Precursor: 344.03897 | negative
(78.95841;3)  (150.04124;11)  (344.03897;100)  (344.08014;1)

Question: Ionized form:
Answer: [M-H]-
Question: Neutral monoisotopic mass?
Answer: 345.0474
Question: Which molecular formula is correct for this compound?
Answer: C10H12N5O7P
Question: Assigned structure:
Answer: NC1=NC(=O)C2N=CN(C3OC4COP(=O)(O)OC4C3O)C2=N1
Question: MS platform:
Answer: Orbitrap ID-X
Question: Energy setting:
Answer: 20% (normalized)
